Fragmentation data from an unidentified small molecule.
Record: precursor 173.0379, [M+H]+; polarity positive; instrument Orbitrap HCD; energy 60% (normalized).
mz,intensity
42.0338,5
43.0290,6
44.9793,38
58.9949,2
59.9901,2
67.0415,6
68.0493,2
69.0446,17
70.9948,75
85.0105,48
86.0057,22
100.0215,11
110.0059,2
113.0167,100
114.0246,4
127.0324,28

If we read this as [M+H]+, the neutral should be 173.0379 - 1.0073 = 172.0306 Da.
4 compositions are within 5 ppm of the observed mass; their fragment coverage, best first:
C6H8N2O2S -0.1 ppm, 100%
C5H10ClFO3 +2.2 ppm, 35%
C4H2F2N6 -1.6 ppm, 2%
A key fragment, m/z 86.0057, matches C3H4NS+ derived from C6H8N2O2S and has no counterpart in C5H10ClFO3.
In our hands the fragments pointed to C6H8N2O2S: -0.1 ppm, RDBE 4.
Taking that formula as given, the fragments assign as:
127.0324 C5H7N2S+, loss of formic acid (or H2O + CO) (CH2O2)
114.0246 C4H6N2S+, loss of C2H3O2
113.0167 C4H5N2S+, loss of acetic acid (C2H4O2)
100.0215 C4H6NS+, loss of C2H3NO2
86.0057 C3H4NS+, loss of C3H5NO2
Here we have 3-(2-amino-1,3-thiazol-4-yl)propanoic acid, C6H8N2O2S, whose SMILES is Nc1nc(CCC(=O)O)cs1.
